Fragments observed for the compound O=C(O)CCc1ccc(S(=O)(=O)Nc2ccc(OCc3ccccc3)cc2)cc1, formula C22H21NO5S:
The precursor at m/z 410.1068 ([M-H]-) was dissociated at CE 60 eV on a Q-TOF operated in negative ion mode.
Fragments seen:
S, > 30 %: m/z 149.061 [C9H9O2-] 167.018 [C8H7O2S-] 213.023 [C9H9O4S-] 274.055 [C14H12NO3S-]
M, 5–30 %: m/z 103.055 [C8H7-] 148.053 [C9H8O2-] 168.025 [C8H8O2S-] 210.093
CCS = 190.7
